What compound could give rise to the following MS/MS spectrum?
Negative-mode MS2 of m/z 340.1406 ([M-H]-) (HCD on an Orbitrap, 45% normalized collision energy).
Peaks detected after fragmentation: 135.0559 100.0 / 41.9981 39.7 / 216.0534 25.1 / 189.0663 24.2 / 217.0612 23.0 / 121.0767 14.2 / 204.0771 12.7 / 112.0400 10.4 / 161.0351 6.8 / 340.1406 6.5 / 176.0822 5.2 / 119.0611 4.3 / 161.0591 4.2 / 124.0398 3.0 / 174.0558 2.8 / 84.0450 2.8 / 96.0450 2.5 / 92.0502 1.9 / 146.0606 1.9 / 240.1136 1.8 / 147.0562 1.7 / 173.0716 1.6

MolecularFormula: C17H19N5O3
Enter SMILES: CN1C(=O)CC(C(=O)Nc2cccc(C(N)=O)c2)C1c1ccnn1C
